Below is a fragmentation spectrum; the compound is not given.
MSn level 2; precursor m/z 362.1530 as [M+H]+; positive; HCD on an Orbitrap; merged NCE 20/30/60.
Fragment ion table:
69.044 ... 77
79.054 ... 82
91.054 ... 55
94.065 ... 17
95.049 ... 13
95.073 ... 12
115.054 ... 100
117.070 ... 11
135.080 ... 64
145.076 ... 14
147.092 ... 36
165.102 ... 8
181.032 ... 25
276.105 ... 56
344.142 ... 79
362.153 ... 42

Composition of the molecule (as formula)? C18H23N3O3S
Elucidated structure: O=S(=O)(NC1CC(Cn2cccn2)CC1O)c1cccc(C2CC2)c1
